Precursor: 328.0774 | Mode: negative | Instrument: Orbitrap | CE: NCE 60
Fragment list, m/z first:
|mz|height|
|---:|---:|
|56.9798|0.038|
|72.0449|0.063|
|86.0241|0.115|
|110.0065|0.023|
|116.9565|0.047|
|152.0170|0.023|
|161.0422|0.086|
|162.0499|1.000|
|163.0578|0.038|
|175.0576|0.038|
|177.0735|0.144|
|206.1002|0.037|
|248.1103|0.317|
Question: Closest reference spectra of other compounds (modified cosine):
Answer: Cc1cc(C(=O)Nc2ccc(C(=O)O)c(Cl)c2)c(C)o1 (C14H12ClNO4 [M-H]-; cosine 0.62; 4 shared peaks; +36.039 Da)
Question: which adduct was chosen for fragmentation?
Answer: [M-H]-
Question: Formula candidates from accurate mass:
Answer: C16H13ClFN5 (+1.0 ppm), C15H20ClNO3S (-1.7 ppm), C12H15N3O8 (-3.8 ppm); 33 CHNOPSFCl formulas within 5 ppm
Question: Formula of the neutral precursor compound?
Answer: C15H20ClNO3S
Question: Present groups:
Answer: carboxylic acid, amide, thiophene, aryl chloride
Question: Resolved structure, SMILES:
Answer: C(N(CC(=O)O)C(C)=O)C1(c2ccc(Cl)s2)CCCCC1
